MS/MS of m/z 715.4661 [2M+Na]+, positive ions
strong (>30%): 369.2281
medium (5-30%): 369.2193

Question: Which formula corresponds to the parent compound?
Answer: C19H30N4O2
Question: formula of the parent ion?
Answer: C38H60N8NaO4+
Question: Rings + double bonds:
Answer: 7
Question: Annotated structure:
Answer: O=C(C1COCCN1C1CCCC1)N1CCC(Cn2cccn2)CC1
Question: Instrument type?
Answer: Bruker timsTOF Pro 2
Question: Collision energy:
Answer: 20 eV
Question: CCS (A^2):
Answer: 269.5
